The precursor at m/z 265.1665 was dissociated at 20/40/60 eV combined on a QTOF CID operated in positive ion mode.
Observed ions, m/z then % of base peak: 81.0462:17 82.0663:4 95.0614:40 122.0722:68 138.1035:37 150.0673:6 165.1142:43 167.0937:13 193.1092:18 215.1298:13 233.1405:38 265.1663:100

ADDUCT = [M+H]+
FORMULA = C13H20N4O2
SMILES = CNc1nc(C)cc(C(=O)NC2CCC2COC)n1
